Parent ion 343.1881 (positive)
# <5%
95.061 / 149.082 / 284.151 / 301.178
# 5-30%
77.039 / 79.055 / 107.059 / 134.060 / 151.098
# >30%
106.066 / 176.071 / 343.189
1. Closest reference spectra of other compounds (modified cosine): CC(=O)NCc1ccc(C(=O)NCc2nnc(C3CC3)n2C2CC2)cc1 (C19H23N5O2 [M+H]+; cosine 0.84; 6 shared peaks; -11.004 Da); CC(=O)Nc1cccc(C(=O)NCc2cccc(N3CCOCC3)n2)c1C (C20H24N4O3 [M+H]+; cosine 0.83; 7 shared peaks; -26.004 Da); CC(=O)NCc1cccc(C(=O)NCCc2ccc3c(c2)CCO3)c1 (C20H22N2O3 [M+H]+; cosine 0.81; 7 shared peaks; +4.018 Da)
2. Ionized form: [M+H]+
3. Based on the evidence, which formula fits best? C17H22N6O2
4. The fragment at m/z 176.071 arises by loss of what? C7H13N5
5. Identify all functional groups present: amide; benzene ring; pyrrolidine
6. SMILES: C(NC(C)=O)c1cccc(C(=O)N2CCCC2c2nc(N)n(C)n2)c1
7. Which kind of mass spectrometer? Bruker timsTOF Pro 2
8. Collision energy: 20/40/60 eV combined
9. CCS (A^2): 180.3
